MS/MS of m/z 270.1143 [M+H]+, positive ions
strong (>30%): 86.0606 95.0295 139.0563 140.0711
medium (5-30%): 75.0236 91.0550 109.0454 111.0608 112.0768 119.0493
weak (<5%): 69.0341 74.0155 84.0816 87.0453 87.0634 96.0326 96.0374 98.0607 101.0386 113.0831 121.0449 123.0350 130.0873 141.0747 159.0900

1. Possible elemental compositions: C10H17F2NO5 (-1.7 ppm), C7H20N5O2PS (-1.9 ppm), C13H16FNO4 (+2.6 ppm), C10H21Cl2N3O (+3.2 ppm), C9H15N7OS (+4.3 ppm); 20 CHNOPSFCl formulas within 10 ppm
2. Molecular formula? C13H16FNO4
3. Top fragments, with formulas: 140.0711 C7H10NO2+; 139.0563 C8H8FO+; 86.0606 C4H8NO+
4. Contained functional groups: carboxylic acid, amide, benzene ring, aryl fluoride
5. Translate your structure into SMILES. CC(Oc1ccc(F)cc1)C(=O)NCCCC(=O)O
6. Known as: 4-[2-(4-fluorophenoxy)propanamido]butanoic acid
7. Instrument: Bruker timsTOF Pro 2
8. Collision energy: 20/40/60 eV combined
9. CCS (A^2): 161.2
